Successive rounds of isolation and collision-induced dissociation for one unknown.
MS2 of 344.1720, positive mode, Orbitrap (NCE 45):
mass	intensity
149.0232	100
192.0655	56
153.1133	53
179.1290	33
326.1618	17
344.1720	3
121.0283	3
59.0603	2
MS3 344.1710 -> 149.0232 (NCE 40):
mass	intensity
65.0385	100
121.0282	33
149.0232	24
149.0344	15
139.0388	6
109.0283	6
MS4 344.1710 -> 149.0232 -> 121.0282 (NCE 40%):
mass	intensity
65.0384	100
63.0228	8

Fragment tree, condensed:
C17H22N5O3+ -(C9H17N5)-> C8H5O3+ -(CO)-> C7H5O2+
Adduct: [M+H]+. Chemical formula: C17H21N5O3. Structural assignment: O=C(NCCNc1cc(NCC)nc(C)n1)c1ccc2c(c1)OCO2.
